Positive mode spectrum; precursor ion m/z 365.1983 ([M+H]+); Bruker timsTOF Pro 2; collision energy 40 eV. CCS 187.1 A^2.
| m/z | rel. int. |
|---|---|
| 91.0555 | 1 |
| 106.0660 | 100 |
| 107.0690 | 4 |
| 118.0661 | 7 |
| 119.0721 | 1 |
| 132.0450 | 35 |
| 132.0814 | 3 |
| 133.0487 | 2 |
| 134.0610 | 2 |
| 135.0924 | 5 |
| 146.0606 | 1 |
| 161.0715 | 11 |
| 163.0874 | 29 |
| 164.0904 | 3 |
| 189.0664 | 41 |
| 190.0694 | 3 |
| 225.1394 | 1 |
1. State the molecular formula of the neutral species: C21H24N4O2
2. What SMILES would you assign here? N(C(=O)CNC(=O)NC1CC1)c1ccccc1CN1CCc2ccccc21
